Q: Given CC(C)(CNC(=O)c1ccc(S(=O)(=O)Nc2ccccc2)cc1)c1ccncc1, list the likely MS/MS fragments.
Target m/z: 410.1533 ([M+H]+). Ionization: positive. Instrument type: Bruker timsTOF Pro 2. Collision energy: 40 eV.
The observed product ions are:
93.057; 40.6
106.065; 50.9
120.081; 18.3
121.089; 100.0
122.096; 44.1
134.097; 10.9
196.076; 13.2
254.142; 64.9
260.038; 6.7
410.154; 9.4
